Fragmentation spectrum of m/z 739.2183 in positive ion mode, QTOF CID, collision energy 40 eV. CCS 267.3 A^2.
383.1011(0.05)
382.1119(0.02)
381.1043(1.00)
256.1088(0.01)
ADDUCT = [2M+Na]+
FORMULA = C19H19FN2O2S
